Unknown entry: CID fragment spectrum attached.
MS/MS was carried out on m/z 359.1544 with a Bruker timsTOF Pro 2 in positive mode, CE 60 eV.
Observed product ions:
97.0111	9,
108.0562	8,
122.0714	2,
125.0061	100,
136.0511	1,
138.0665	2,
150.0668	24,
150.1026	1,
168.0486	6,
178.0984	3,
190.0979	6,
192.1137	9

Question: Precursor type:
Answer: [M+H]+
Question: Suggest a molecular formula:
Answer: C18H22N4O2S
Question: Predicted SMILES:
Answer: Cc1ccsc1C(=O)N1CCOC(c2ccnc(N3CCCC3)n2)C1
